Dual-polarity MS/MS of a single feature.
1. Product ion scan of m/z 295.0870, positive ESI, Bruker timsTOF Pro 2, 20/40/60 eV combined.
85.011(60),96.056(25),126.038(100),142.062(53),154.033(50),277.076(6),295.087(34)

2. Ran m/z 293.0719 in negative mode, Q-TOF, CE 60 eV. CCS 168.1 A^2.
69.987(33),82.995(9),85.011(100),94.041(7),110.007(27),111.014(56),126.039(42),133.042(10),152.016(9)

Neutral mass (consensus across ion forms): 294.0797 from 295.0870 as [M+H]+, 294.0792 from 293.0719 as [M-H]-
1. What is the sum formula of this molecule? C12H14N4O3S
2. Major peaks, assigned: from the [M+H]+ precursor, 277.076 C12H13N4O2S+, 154.033 C7H8NOS+, 142.062 C5H8N3O2+, 126.038 C6H8NS+, 96.056 C4H6N3+
3. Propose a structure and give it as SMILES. Cc1nc(CC(=O)Nc2ccn(CC(=O)O)n2)c(C)s1
